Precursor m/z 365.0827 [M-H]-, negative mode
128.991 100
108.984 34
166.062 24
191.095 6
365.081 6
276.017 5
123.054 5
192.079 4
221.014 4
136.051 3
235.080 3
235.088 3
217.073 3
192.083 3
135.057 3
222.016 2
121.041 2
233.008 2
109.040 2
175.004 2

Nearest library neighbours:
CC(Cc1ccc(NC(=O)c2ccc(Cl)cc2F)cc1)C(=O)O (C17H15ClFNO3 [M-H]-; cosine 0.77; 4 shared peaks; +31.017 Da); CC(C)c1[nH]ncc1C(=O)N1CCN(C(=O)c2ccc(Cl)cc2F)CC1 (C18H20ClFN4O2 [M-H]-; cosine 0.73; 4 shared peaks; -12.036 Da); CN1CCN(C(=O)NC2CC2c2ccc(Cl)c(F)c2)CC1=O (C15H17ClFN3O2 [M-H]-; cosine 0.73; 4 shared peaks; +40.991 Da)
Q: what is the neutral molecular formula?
C16H16ClFN4O3
What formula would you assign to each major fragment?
217.073 C10H9N4O2-, 166.062 C7H8N3O2-, 136.051 C6H6N3O-, 128.991 C6H3ClF-, 108.984 C6H2Cl-
Assigned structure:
c1c(Cl)ccc(C(=O)N2CCN(C(=O)c3cc(O)n(C)n3)CC2)c1F
Instrument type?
Bruker timsTOF Pro 2
Which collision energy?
40 eV
Collision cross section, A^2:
218.5
